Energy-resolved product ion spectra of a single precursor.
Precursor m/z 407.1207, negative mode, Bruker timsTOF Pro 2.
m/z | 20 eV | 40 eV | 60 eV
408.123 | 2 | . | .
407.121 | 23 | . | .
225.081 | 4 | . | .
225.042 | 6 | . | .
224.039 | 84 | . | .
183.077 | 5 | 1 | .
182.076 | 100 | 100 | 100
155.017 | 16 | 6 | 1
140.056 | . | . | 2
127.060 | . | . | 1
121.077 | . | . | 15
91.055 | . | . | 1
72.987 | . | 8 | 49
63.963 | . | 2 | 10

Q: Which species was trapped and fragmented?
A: [M-H]-
Q: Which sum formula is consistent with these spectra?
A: C18H24N4O3S2
Q: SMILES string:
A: O=C(NCCS(=O)(=O)Cc1ccccc1)Nc1nnc(C2CCCCC2)s1
